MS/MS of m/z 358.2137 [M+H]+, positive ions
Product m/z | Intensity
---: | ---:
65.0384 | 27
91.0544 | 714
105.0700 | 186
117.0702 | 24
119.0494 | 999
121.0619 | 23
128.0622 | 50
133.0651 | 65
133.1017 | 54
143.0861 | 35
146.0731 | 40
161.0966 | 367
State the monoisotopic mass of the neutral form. 357.2052. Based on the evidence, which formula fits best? C20H27N3O3. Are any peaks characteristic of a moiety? 91.0544 = benzyl/tropylium. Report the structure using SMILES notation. Cc1noc(CC2(O)CCCN(Cc3cccc4c3OC(C)(C)C4)C2)n1. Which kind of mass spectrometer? Bruker timsTOF Pro 2. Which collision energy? 60 eV. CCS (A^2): 183.4.
